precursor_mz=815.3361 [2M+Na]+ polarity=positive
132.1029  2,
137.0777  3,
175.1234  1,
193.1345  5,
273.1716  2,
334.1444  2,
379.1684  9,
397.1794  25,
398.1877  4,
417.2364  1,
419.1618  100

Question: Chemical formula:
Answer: C19H28N2O5S
Question: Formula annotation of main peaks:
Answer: 379.1684 C19H27N2O4S+
Question: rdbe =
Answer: 7
Question: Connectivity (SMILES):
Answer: CC(C)N(CCC(=O)O)C(=O)CCc1ccc(S(=O)(=O)N2CCCC2)cc1
Question: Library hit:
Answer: 3-[N-(propan-2-yl)-3-[4-(pyrrolidine-1-sulfonyl)phenyl]propanamido]propanoic acid
Question: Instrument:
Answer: Bruker timsTOF Pro 2
Question: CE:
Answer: stepped 20/40/60 eV
Question: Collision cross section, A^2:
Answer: 268.5
